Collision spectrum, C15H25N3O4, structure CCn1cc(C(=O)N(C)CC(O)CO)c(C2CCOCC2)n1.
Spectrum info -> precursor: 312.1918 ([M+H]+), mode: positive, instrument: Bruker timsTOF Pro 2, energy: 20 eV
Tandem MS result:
207.1135	100	C11H15N2O2+
312.1915	16	C15H26N3O4+
161.1072	10	C10H13N2+
179.1188	7	C10H15N2O+
189.1023	3	C11H13N2O+
88.0762	2	C4H10NO+
163.0849	2	C9H11N2O+
CCS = 173.0
